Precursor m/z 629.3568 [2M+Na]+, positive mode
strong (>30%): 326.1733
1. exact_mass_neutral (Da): 303.1834
2. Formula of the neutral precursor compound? C18H25NO3
3. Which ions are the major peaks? 326.1733 C18H25NNaO3+
4. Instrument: Bruker timsTOF Pro 2
5. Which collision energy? 20 eV
6. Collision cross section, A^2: 235.1
